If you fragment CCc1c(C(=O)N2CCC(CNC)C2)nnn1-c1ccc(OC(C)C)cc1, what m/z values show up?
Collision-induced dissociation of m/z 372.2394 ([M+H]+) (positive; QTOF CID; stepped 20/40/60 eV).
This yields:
372.240/1000 (C20H30N5O2+)|188.072/367|230.119/296|160.076/230|190.087/164|175.063/66|145.053/61 (C7H5N4+)|193.134/53|173.049/51|108.046/49 (C6H6NO+)|202.123/40|141.103/37 (C7H13N2O+)|204.139/37|232.136/36|148.076/35|162.092/34|115.124/34 (C6H15N2+)|287.200/29|84.082/28 (C5H10N+)
